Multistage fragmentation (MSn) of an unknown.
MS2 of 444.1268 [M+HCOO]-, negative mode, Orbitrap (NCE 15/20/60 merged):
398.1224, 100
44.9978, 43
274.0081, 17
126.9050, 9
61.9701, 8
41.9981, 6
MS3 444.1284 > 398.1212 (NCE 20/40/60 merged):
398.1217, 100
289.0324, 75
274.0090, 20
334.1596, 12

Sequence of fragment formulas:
C18H26N3O6S2- -(CH2O2)-> C17H24N3O4S2-
{"formula": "C17H25N3O4S2", "smiles": "CCNS(=O)(=O)c1ccc(C(=O)N=S2(=O)CCCC3(CCCN3)C2)cc1"}
